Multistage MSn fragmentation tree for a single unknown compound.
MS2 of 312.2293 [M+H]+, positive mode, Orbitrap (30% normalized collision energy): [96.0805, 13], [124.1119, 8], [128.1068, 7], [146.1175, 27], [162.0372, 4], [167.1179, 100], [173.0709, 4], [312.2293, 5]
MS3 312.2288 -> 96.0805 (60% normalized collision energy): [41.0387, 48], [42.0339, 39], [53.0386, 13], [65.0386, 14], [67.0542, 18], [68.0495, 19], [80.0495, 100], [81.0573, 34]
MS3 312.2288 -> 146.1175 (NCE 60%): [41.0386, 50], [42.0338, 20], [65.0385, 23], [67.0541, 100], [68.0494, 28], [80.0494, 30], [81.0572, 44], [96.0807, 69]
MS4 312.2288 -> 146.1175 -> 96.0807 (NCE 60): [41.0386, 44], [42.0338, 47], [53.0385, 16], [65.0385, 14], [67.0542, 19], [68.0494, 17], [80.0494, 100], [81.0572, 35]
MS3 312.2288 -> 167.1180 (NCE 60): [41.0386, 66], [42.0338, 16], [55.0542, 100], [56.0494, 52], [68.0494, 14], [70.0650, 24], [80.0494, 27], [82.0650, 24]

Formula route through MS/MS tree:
C16H30N3O3+ -(C10H20N2O3)-> C6H10N+
C16H30N3O3+ -(C9H14N2O)-> C7H16NO2+ -(CH6O2)-> C6H10N+
C16H30N3O3+ -(C7H15NO2)-> C9H15N2O+
FORMULA	C16H29N3O3
SMILES	COCC1(O)CCN(C(=O)NC2CCN(C3CC3)CC2)CC1
